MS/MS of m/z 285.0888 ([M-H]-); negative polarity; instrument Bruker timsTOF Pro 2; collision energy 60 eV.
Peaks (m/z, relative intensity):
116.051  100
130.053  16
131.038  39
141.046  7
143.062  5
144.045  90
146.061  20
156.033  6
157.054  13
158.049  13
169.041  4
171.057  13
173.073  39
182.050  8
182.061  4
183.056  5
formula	C15H14N2O4
smiles	O=C(O)C1CC1C(=O)NCc1cc(=O)[nH]c2ccccc12
